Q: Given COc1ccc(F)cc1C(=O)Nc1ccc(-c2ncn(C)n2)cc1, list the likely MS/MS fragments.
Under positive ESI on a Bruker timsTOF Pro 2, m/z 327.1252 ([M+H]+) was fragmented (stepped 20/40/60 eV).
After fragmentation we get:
95.030, int 112 C6H4F+
97.045, int 37 C6H6F+
110.017, int 96
118.053, int 33
132.055, int 23
138.012, int 42
139.019, int 38 C7H4FO2+
145.040, int 37
147.079, int 89
153.035, int 703 C8H6FO2+
173.083, int 31 C9H9N4+
174.090, int 470
201.077, int 256 C10H9N4O+
311.095, int 21 C16H12FN4O2+
312.102, int 27 C16H13FN4O2+
327.126, int 1000 C17H16FN4O2+
